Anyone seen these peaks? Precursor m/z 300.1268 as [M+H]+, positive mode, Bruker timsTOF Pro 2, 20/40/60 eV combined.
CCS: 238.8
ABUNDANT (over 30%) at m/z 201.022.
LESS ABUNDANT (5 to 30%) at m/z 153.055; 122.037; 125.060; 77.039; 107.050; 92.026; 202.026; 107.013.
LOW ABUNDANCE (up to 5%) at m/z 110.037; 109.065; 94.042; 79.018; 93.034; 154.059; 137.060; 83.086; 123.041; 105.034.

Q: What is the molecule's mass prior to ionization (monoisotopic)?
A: 299.1191
Q: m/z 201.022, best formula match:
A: C8H9O4S+
Q: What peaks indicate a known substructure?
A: 77.039 = phenyl
Q: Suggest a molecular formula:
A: C14H21NO4S
Q: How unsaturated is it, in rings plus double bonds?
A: 5
Q: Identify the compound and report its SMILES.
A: S(=O)(=O)(NC1CCCCC1)c1ccc(OC)cc1OC
